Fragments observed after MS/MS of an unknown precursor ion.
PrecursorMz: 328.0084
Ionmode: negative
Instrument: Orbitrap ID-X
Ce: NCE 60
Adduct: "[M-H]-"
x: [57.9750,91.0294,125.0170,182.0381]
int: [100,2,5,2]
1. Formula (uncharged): C13H13Cl2N3OS
2. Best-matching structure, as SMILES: CNC(=O)C1=C(C)NC(=S)NC1c1ccc(Cl)cc1Cl
